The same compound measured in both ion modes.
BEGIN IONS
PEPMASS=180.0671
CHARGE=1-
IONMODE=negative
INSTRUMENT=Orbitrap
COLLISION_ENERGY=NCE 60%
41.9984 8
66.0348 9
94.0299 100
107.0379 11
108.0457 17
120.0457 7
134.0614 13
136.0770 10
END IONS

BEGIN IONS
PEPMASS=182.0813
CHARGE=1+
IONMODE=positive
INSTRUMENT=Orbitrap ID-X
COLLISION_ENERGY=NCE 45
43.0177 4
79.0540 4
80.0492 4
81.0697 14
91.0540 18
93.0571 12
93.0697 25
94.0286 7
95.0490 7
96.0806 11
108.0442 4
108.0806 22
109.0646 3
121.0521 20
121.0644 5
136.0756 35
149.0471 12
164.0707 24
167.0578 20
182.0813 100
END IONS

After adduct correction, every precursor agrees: 181.0744 from 180.0671 as [M-H]-; 181.0740 from 182.0813 as [M+H]+.
formula	C9H11NO3
fragments	from the [M-H]- precursor, 136.0770 C8H10NO-; 134.0614 C8H8NO-; 108.0457 C6H6NO-; 107.0379 C6H5NO-; 94.0299 C5H4NO-
smiles	CC(C)c1ccc(C(=O)O)c(=O)[nH]1
